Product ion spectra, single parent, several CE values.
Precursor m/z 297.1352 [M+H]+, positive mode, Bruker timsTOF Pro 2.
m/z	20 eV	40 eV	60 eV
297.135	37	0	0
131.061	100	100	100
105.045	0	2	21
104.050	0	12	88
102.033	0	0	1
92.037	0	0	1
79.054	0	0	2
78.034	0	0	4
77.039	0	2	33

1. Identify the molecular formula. C16H16N4O2
2. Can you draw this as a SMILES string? O=C(NCc1ccc2cc[nH]c2n1)c1onc2c1CCCC2
